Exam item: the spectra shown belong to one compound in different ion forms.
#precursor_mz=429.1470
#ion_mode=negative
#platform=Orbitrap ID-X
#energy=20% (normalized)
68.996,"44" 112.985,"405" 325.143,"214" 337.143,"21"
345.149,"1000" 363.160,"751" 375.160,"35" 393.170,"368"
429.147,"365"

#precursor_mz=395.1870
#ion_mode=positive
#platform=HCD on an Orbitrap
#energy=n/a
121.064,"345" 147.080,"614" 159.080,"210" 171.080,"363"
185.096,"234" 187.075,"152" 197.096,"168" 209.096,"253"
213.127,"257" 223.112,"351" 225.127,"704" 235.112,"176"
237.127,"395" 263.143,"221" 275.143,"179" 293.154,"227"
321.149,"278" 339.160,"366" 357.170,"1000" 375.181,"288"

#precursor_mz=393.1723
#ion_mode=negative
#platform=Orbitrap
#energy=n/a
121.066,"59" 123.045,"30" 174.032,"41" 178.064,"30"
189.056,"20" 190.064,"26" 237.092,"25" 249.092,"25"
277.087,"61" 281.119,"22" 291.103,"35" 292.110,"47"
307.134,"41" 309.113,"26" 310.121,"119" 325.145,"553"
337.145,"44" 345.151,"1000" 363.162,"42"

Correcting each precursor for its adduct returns 394.1776 from 429.1470 as [M+Cl]-; 394.1797 from 395.1870 as [M+H]+; 394.1796 from 393.1723 as [M-H]-.
formula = C21H27FO6
fragments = from the [M+H]+ precursor, 357.170 C18H26FO6+; 339.160 C18H24FO5+; 237.127 C17H17O+; 225.127 C16H17O+; 147.080 C10H11O+
class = Steroids and steroid derivatives / Hydroxysteroids
name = triamcinolone
smiles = CC12C=CC(=O)C=C1CCC1C3CC(O)C(O)(C(=O)CO)C3(C)CC(O)C12F
